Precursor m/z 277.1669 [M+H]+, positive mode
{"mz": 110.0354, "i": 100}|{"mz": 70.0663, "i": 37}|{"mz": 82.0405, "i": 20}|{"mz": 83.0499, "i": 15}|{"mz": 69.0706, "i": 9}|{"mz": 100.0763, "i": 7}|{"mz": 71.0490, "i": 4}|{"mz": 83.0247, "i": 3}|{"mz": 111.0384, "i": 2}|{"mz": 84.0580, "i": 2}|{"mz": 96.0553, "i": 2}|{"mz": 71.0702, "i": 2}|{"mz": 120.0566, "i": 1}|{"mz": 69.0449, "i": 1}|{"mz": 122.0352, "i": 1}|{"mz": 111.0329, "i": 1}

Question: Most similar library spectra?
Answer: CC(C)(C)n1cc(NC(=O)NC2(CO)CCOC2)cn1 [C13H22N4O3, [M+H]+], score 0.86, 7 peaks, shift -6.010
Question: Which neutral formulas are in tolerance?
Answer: C11H21FN4O3 (-0.5 ppm), C14H20N4O2 (+3.6 ppm), C14H28OS2 (+5.3 ppm), C9H21ClN8 (+6.7 ppm), C9H18F2N8 (-9.5 ppm); 10 CHNOPSFCl formulas within 10 ppm
Question: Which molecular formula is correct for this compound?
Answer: C14H20N4O2
Question: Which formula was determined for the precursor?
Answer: C14H21N4O2+
Question: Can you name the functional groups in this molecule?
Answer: urea, pyrazole
Question: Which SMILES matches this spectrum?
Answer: CC(C1CC1)n1cc(NC(=O)NC2C3COCC32)cn1
Question: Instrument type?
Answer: Bruker timsTOF Pro 2
Question: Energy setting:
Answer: 60 eV
Question: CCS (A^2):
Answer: 172.9
